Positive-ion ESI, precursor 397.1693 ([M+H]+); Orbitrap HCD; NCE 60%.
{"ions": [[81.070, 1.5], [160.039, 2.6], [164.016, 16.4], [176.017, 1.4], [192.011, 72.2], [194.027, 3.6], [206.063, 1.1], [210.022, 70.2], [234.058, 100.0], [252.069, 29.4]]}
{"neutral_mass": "396.1620", "formula": "C21H24N4O2S", "precursor_ion": "C21H25N4O2S+", "groups": "amide; pyridine; piperazine; thiophene", "smiles": "CCCn1ccc2sc(C)c(C(=O)N3CCN(c4ccccn4)CC3)c2c1=O", "name": "2-METHYL-5-PROPYL-3-[4-(PYRIDIN-2-YL)PIPERAZINE-1-CARBONYL]-4H,5H-THIENO[3,2-C]PYRIDIN-4-ONE"}
